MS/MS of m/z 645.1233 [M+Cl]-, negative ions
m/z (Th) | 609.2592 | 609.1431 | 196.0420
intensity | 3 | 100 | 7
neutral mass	610.1534
candidate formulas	C22H38ClF6O4PS2 (-0.5 ppm), C27H30O16 (+0.8 ppm), C21H40ClN2O10PS2 (-1.9 ppm), C36H26F3O4P (+3.0 ppm), C16H29F3N10O8S2 (-4.0 ppm); 508 CHNOPSFCl formulas within 5 ppm
formula	C27H30O16
class	Flavonoid glycosides
smiles	CC1OC(OCC2OC(Oc3c(-c4ccc(O)c(O)c4)oc4cc(O)cc(O)c4c3=O)C(O)C(O)C2O)C(O)C(O)C1O
name	RUTIN
reported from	Hypericum perforatum, Styphnolobium japonicum and 668 more
instrument	Orbitrap ID-X
collision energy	NCE 15
